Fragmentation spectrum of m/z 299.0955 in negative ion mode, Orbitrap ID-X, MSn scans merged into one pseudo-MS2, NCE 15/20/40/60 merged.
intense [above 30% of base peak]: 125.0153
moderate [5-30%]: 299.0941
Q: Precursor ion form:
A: [M-H]-
Q: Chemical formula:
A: C17H17ClN2O
Q: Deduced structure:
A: O=C(Cc1ccc(Cl)cc1)NCc1cncc(C2CC2)c1
Q: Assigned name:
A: 2-(4-chlorophenyl)-N-[(5-cyclopropylpyridin-3-yl)methyl]acetamide
